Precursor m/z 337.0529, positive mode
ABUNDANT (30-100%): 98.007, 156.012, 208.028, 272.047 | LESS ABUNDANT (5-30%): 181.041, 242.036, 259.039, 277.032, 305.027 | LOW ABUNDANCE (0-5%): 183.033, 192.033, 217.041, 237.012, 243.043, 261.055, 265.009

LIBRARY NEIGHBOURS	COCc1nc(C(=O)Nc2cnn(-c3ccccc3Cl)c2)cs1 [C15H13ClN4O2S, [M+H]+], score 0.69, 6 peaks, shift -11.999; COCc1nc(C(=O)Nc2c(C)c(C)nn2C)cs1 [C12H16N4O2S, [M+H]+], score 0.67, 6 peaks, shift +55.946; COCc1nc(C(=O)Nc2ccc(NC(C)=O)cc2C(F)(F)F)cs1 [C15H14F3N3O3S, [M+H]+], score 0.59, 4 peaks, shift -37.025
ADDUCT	[M+H]+
FORMULA	C14H13ClN4O2S
FRAGMENTS	305.027 C13H10ClN4OS+; 272.047 C13H10N3O2S+; 208.028 C9H7ClN3O+; 156.012 C6H6NO2S+; 98.007 C4H4NS+
NEUTRAL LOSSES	CH4O (methanol) to 305.027
SMILES	COCc1nc(C(=O)Nc2nc3cc(Cl)ccc3n2C)cs1
NAME	N-(5-chloro-1-methyl-1H-1,3-benzodiazol-2-yl)-2-(methoxymethyl)-1,3-thiazole-4-carboxamide
INSTRUMENT	Bruker timsTOF Pro 2
COLLISION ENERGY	40 eV
CCS	177.1
